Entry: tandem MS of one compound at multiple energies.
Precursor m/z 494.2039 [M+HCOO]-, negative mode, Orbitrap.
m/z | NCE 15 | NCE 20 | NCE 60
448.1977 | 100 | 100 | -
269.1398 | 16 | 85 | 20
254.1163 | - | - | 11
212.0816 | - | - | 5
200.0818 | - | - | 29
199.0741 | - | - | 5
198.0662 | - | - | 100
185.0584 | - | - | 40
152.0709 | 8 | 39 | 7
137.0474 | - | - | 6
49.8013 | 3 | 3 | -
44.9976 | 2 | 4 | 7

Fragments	448.1977 C24H26N5O4-
Formula	C24H27N5O4
Smiles	COc1ccc(-c2ccc(N3CCN(C(=O)Nc4cc(OC)cc(OC)c4)CC3)nn2)cc1
